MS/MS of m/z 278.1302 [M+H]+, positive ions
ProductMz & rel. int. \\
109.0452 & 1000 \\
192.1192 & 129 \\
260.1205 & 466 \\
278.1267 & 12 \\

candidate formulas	C15H20NO2P (-0.9 ppm), C14H16FN3O2 (+1.0 ppm), C14H19N3OS (-7.1 ppm), C9H19N5O3S (+7.4 ppm); 18 CHNOPSFCl formulas within 10 ppm
formula	C14H16FN3O2
smiles	CC(C)(C)c1c(C(=O)O)nnn1Cc1ccccc1F
name	5-tert-butyl-1-[(2-fluorophenyl)methyl]-1H-1,2,3-triazole-4-carboxylic acid
instrument	Bruker timsTOF Pro 2
collision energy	20 eV
ccs	159.8
